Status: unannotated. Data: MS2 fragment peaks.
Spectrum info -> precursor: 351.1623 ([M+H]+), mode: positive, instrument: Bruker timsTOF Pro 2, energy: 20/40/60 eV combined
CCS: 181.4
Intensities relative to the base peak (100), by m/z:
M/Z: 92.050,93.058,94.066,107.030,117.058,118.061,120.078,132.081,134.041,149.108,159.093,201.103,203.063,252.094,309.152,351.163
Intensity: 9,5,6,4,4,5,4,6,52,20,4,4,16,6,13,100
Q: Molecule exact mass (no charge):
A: 350.1543
Q: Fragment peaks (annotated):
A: 309.152 C18H18FN4+, 203.063 C11H8FN2O+, 134.041 C8H5FN+
Q: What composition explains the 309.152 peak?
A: C18H18FN4+
Q: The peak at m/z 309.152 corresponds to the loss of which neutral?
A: C2H2O
Q: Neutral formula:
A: C20H19FN4O
Q: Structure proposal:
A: N#Cc1ccc(F)c(CNC2CC(=O)N(C3CC3)C2c2cccnc2)c1
